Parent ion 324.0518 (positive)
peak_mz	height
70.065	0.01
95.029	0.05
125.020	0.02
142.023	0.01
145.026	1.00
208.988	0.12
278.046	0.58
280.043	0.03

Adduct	[M+H]+
Formula	C12H12F3NO4S
Fragments	278.046 C11H11F3NO2S+; 208.988 C7H4F3O2S+; 145.026 C7H4F3+
Smiles	O=C(O)C1CCCN1S(=O)(=O)c1ccccc1C(F)(F)F
Name	1-[2-(trifluoromethyl)benzenesulfonyl]pyrrolidine-2-carboxylic acid
Instrument	Bruker timsTOF Pro 2
Collision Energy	stepped 20/40/60 eV
Ccs	154.3
